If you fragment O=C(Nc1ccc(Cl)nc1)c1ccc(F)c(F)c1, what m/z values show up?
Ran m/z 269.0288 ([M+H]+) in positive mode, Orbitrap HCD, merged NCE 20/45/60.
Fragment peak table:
111.0238 <0.029> 129.0212 <0.126>(C5H6ClN2+) 130.0052 <0.327> 131.0300 <0.038> 140.0304 <0.030>(C7H4F2N+) 141.0145 <0.526>(C7H3F2O+) 141.0258 <0.157> 151.0353 <0.034> 155.0005 <0.069>(C6H4ClN2O+) 178.0465 <0.032> 233.0525 <0.093>(C12H7F2N2O+) 269.0289 <1.000>(C12H8ClF2N2O+)
